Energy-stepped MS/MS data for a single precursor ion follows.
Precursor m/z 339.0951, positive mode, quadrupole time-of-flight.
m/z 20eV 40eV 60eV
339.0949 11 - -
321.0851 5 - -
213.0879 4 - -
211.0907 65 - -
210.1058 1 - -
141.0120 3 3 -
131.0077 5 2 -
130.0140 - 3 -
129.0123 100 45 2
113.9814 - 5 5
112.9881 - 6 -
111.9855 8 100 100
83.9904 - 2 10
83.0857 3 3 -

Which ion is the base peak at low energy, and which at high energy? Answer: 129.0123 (C4H5N2OS+) and 111.9855 (C4H2NOS+), respectively.
Q: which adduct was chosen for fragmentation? [M+H]+. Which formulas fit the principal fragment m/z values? 211.0907 C10H15N2OS+, 129.0123 C4H5N2OS+, 111.9855 C4H2NOS+, 83.9904 C3H2NS+. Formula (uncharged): C14H18N4O2S2. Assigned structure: CCC(CC)(CNC(=O)c1cscn1)NC(=O)c1cscn1. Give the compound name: N-(3-{[(1,3-thiazol-4-yl)formamido]methyl}pentan-3-yl)-1,3-thiazole-4-carboxamide.
